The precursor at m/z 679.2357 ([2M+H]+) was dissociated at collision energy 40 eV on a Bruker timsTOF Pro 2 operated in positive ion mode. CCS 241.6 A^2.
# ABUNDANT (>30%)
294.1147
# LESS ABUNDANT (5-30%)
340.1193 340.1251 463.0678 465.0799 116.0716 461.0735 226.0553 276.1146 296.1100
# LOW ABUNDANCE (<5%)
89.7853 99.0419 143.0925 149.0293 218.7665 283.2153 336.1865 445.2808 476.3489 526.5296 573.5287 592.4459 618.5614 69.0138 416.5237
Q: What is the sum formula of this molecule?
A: C16H21NO5S
Q: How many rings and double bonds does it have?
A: 7
Q: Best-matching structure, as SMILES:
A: CC(C(=O)O)c1cccc(NC(=O)CS(=O)(=O)C2CCCC2)c1
